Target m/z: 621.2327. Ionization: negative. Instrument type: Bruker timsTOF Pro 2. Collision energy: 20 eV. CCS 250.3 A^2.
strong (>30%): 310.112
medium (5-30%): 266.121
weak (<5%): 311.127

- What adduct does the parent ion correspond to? [2M-H]-
- Neutral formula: C15H21NO4S
- Major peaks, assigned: 310.112 C15H20NO4S-, 266.121 C14H20NO2S-
- What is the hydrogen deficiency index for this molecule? 6
- Annotated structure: CC(C)c1ccc(S(=O)(=O)N2CCCC2CC(=O)O)cc1
